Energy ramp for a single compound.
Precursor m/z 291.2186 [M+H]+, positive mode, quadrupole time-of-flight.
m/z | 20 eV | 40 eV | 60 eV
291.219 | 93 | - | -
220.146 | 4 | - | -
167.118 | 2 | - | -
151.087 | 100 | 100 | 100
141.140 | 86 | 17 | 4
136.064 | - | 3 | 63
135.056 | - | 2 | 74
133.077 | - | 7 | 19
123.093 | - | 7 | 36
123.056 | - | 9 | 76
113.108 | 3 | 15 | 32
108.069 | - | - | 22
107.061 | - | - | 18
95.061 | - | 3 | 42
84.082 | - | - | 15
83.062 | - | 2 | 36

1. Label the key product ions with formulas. 151.087 C8H11N2O+, 141.140 C8H17N2+, 136.064 C7H8N2O+, 135.056 C7H7N2O+, 133.077 C8H9N2+, 123.093 C7H11N2+, 123.056 C6H7N2O+, 113.108 C6H13N2+
2. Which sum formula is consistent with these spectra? C16H26N4O
3. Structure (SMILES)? Cc1n[nH]c(C(C)C)c1C(=O)N1CCC(N2CCCC2)C1
